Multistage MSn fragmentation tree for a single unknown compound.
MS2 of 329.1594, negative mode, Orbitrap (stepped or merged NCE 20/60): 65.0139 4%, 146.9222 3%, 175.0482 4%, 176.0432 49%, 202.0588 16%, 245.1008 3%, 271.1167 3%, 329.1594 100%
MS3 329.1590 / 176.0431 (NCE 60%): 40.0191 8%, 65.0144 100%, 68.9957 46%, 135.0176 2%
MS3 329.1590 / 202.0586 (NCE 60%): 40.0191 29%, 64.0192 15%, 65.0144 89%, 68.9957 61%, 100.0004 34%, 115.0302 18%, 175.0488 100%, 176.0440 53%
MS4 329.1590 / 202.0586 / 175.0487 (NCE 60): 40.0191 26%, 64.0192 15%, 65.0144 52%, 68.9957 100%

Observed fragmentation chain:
C15H20F3N4O-, minus C9H15NO gives C6H5F3N3-
C15H20F3N4O-, minus C7H13NO gives C8H7F3N3-, minus CHN gives C7H6F3N2-
By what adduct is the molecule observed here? [M-H]-. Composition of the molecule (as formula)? C15H21F3N4O. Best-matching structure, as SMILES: Cc1nc(NC2CCN(C3CCOCC3)C2)cc(C(F)(F)F)n1.
